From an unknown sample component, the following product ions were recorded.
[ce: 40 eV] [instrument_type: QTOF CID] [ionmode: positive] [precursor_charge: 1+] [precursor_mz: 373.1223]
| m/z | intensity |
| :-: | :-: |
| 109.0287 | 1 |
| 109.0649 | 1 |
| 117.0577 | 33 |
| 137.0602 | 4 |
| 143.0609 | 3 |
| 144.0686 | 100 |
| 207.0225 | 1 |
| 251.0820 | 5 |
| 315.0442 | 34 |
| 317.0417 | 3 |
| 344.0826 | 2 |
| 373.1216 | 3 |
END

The [M+H]+ assignment implies a neutral mass of 373.1223 - 1.0073 = 372.1150 Da.
Taking C19H20N2O4S from the 129 candidates at 10 ppm (+1.7 ppm error, RDBE 11).
With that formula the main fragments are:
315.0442 C15H11N2O4S+, loss of C4H10
144.0686 C9H8N2+, loss of C10H13O4S
143.0609 C9H7N2+, loss of C10H14O4S
137.0602 C8H9O2+, loss of C11H12N2O2S
The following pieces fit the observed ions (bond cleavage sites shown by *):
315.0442 *Oc1ccc(O*)c(S(=O)(=O)Nc2cnc3ccccc3c2)c1
144.0686 *Nc1cnc2ccccc2c1
143.0609 *Nc1cnc2ccccc2c1
Answer: C19H20N2O4S, CCOc1ccc(OCC)c(S(=O)(=O)Nc2cnc3ccccc3c2)c1
